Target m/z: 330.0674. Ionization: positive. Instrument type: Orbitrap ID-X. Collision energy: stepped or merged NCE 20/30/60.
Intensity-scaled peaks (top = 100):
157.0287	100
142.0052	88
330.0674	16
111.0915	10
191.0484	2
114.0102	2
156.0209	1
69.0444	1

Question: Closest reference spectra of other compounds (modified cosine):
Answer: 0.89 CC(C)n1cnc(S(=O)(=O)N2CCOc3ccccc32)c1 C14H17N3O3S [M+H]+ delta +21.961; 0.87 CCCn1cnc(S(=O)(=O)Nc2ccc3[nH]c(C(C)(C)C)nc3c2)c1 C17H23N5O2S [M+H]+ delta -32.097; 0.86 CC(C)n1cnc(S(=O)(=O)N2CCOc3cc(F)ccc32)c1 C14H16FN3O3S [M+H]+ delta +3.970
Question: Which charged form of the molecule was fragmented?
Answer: [M+H]+
Question: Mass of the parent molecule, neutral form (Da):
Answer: 329.0601
Question: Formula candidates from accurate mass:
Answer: C13H16ClN3O3S (+0.1 ppm), C14H11F4N3S (-2.6 ppm), C7H16F4N3O3PS (+4.6 ppm); 44 CHNOPSFCl formulas within 5 ppm
Question: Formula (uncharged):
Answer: C13H16ClN3O3S
Question: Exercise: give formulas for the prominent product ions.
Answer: 142.0052 C6H5ClNO+, 111.0915 C6H11N2+
Question: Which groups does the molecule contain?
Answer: methoxy; aniline nitrogen; sulfonamide; benzene ring; imidazole; aryl chloride
Question: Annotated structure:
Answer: COc1ccc(NS(=O)(=O)c2cn(C(C)C)cn2)cc1Cl
Question: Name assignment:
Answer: N-(3-chloro-4-methoxyphenyl)-1-(propan-2-yl)-1H-imidazole-4-sulfonamide
